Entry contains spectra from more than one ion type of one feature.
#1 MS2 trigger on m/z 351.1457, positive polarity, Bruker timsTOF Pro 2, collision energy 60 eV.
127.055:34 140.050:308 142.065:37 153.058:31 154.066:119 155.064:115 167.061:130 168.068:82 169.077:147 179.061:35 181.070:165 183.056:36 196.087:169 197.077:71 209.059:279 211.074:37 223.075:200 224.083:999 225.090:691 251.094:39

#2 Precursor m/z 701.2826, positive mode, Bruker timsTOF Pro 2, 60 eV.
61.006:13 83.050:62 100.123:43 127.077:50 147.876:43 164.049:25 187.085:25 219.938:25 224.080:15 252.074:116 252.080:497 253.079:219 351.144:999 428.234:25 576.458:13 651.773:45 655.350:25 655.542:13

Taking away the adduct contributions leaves 350.1384 from 351.1457 as [M+H]+, 350.1377 from 701.2826 as [2M+H]+.
{"formula": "C19H18N4O3", "fragments": "from the [M+H]+ precursor, 251.094 C14H11N4O+; 224.083 C13H10N3O+; 196.087 C12H10N3+; 154.066 C11H8N+; 140.050 C10H6N+", "name": "3-{1-methyl-2-oxo-1H,2H,3H-imidazo[4,5-b]pyridin-6-yl}-N-[(1R,5S,6R)-3-oxabicyclo[3.1.0]hexan-6-yl]benzamide", "smiles": "Cn1c(=O)[nH]c2ncc(-c3cccc(C(=O)NC4C5COCC54)c3)cc21"}
